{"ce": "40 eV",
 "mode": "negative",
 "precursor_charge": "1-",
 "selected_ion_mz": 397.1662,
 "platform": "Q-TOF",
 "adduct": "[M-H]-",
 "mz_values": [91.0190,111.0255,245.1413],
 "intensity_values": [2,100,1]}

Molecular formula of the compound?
C21H23FN4O3
Fragment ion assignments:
111.0255 C6H4FO-
Functional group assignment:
amide; benzene ring; pyrimidine; aryl fluoride
Canonical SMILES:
Cc1c(C)n(CC2CCCO2)c2ncnc(NC(=O)COc3ccccc3F)c12
